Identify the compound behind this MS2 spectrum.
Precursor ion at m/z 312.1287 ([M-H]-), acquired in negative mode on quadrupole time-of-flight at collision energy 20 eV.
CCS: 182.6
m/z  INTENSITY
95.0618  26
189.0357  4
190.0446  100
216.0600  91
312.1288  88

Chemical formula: C16H19N5S
Tentative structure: c1(C)cc(C)n(CCSc2nnc(-c3ccc(C)cc3)[nH]2)n1
